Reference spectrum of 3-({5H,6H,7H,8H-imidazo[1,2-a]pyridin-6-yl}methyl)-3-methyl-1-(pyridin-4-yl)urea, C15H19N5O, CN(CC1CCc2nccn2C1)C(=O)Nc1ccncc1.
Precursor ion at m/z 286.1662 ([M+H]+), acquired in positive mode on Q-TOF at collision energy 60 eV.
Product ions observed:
121.041: 100 / 121.077: 20 / 135.092: 14 / 119.061: 13 / 81.045: 11 / 133.077: 8 / 107.061: 7 / 95.061: 6 / 123.092: 5 / 93.045: 5 / 78.034: 5 / 106.052: 4
Collision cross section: 171.5
